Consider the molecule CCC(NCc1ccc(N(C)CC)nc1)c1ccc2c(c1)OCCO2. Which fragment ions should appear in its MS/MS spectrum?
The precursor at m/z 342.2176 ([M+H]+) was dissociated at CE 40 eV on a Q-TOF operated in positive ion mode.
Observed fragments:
High, 30-100% | 151.1238 [C9H15N2+]
Mid, 5-30% | 192.1028 [C11H14NO2+] 123.0925 [C7H11N2+] 121.0766 [C7H9N2+]
Low, 0-5% | 137.1079 [C8H13N2+] 122.0838 [C7H10N2+] 109.0771 [C6H9N2+] 122.0971 [C8H12N+] 134.0975 [C9H12N+] 137.0602 [C8H9O2+] 164.1193 [C9H14N3+] 92.0501 [C6H6N+] 149.1079 [C9H13N2+] 94.0658 [C6H8N+]
